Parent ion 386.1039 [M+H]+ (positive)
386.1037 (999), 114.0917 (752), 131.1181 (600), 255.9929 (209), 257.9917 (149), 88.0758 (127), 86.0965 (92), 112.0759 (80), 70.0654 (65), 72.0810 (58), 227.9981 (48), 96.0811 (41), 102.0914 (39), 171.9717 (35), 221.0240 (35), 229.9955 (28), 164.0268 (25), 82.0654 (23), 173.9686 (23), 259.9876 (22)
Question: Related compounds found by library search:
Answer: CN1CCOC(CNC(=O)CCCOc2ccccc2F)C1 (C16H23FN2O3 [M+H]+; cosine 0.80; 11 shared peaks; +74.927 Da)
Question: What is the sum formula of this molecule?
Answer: C17H21Cl2N3O3
Question: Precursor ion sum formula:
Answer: C17H22Cl2N3O3+
Question: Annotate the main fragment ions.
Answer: 255.9929 C11H8Cl2NO2+; 131.1181 C6H15N2O+; 114.0917 C6H12NO+
Question: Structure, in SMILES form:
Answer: CN1CCOC(CNC(=O)C2CCN(c3ccc(Cl)c(Cl)c3)C2=O)C1
Question: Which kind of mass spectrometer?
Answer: Bruker timsTOF Pro 2
Question: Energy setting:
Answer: 20/40/60 eV combined
Question: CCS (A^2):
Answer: 187.4
